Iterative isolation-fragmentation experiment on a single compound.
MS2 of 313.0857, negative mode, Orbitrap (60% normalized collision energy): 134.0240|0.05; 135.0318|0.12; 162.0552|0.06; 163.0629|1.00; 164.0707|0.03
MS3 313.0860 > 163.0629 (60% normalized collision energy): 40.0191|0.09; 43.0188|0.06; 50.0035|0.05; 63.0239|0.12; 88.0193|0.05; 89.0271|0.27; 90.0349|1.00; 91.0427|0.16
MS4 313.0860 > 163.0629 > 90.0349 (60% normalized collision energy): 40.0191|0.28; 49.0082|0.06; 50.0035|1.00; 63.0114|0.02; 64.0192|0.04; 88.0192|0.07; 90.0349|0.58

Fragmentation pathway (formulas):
C13H17N2O5S- -(C4H8NO3S)-> C9H9NO2- -(C3H5O2)-> C6H4N-
adduct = [M-H]-
formula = C13H18N2O5S
smiles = C(C)OC(=O)c1ccc(NS(=O)(=O)N2CCOCC2)cc1
